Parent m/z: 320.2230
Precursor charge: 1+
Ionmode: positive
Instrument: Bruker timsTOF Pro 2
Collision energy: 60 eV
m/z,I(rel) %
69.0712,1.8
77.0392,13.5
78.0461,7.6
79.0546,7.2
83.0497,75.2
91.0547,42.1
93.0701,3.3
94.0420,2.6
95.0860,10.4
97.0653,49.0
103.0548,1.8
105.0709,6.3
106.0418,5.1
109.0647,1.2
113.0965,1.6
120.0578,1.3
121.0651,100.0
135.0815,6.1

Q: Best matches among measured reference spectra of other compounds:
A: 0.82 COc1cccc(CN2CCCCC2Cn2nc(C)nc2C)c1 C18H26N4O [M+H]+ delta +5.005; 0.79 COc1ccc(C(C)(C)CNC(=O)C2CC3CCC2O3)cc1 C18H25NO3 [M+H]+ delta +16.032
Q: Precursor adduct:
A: [M+H]+
Q: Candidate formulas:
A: C19H29NO3 (+3.1 ppm), C17H31F2NS (+3.7 ppm), C17H26FN5 (-4.7 ppm), C14H30ClN5O (+5.7 ppm), C14H27F2N5O (-8.3 ppm); 10 CHNOPSFCl formulas within 10 ppm
Q: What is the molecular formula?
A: C19H29NO3
Q: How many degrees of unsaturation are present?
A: 6
Q: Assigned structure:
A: COc1cccc(CC(C)(C)NC(=O)C(C)C2CCOCC2)c1
